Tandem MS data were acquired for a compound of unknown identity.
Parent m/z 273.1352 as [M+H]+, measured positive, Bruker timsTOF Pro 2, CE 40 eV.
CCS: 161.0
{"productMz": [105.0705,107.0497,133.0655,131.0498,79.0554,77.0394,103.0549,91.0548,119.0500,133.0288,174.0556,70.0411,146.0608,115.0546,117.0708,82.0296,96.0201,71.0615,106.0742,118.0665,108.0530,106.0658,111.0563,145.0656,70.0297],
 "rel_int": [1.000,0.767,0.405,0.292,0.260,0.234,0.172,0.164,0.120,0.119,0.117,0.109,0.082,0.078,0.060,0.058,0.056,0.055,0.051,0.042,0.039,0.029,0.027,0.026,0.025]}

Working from [M+H]+: M = 273.1352 - 1.0073 = 272.1279 Da.
Even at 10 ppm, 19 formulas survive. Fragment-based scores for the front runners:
C11H17FN4O3 -2.0 ppm, 84%
C14H16N4O2 +2.2 ppm, 99%
C12H21N2O3P -3.9 ppm, 82%
C9H17ClN8 +5.3 ppm, 94%
For C14H16N4O2, m/z 82.0296 corresponds to C4H4NO+; C9H17ClN8 offers no such fragment.
Top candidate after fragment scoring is C14H16N4O2 at +2.2 ppm with RDBE 9.
Fragment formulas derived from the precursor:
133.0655 C9H9O+, loss of C5H8N4O
131.0498 C9H7O+, loss of C5H10N4O
107.0497 C7H7O+, loss of C7H10N4O
105.0705 C8H9+, loss of C6H8N4O2
79.0554 C6H7+, loss of C8H10N4O2
Structural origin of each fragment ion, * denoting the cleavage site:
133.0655 *CC1Cc2ccccc2O1
131.0498 *CC1Cc2ccccc2O1
107.0497 *Cc1ccccc1O*
79.0554 *c1ccccc1*
The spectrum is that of N-[(2,3-dihydro-1-benzofuran-2-yl)methyl]-1-ethyl-1H-1,2,3-triazole-5-carboxamide, C14H16N4O2, SMILES CCn1nncc1C(=O)NCC1Cc2ccccc2O1.
